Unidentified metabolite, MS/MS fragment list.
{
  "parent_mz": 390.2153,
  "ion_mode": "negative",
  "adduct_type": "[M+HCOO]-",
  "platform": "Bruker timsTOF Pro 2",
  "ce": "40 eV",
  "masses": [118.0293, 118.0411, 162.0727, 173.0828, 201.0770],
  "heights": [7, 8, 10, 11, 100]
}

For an [M+HCOO]- ion, the uncharged species has mass 390.2153 - 44.9982 = 345.2171 Da.
Note: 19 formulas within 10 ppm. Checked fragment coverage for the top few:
C18H27N5O2 +1.8 ppm, 93%
C16H32N3O3P -3.0 ppm, 82%
C17H31NO6 +5.7 ppm, 82%
C18H32FNO2S +9.6 ppm, 88%
Result: C18H27N5O2 explains the most MS/MS signal at +1.8 ppm, RDBE 8.
Here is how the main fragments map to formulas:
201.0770 C10H9N4O-, loss of C9H19NO3
173.0828 C9H9N4-, loss of C10H19NO4
118.0411 C6H4N3-, loss of C13H24N2O4
Here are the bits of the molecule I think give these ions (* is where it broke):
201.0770 *C(=O)NCCCc1nnc2ccccn12
173.0828 *NCCCc1nnc2ccccn12
118.0411 *c1nnc2ccccn12
Identified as CC1(C)CN(C(=O)NCCCc2nnc3ccccn23)CC(C)(C)O1 (molecular formula C18H27N5O2).
